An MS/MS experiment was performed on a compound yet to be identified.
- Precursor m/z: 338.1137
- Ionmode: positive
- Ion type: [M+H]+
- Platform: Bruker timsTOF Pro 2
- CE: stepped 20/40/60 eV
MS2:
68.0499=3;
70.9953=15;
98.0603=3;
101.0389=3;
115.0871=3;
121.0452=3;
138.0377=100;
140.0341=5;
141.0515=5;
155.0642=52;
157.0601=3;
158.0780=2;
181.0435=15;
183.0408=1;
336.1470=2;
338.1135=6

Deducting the [M+H]+ adduct from the precursor gives 338.1137 - 1.0073 = 337.1064 Da.
Accurate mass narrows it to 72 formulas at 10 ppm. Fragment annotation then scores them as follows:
C16H17F2N3OS +1.1 ppm, 99%
C11H15N9O2S -1.5 ppm, 99%
C9H14F3N9S +5.7 ppm, 99%
No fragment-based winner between C16H17F2N3OS and C11H15N9O2S; C16H17F2N3OS is assigned (+1.1 ppm, RDBE 9).
Assign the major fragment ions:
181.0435 C8H9N2OS+, loss of C8H9F2N
155.0642 C7H11N2S+, loss of C9H7F2NO
141.0515 C8H7F2+, loss of C8H11N3OS
138.0377 C7H8NS+, loss of C9H10F2N2O
The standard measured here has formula C16H17F2N3OS and structure O=C(NCCc1cc(F)ccc1F)NCc1csc(C2CC2)n1.
